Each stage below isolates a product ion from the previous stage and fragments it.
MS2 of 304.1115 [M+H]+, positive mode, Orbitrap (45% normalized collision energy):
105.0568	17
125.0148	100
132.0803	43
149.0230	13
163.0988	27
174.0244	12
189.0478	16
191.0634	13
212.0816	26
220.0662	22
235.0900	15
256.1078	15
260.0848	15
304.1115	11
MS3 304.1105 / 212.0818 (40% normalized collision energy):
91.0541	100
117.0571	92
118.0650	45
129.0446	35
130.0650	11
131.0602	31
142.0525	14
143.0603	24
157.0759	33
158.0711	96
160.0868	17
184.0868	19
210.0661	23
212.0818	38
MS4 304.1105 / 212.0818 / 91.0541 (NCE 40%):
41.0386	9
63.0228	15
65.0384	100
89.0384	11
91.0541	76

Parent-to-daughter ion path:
C15H18N3O2S+, minus C3H8OS gives C12H10N3O+
FORMULA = C15H17N3O2S
SMILES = CSc1nccc(Oc2ccc(N3CCOCC3)cc2)n1
NAME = 4-(4-{[2-(methylsulfanyl)-4-pyrimidinyl]oxy}phenyl)morpholine
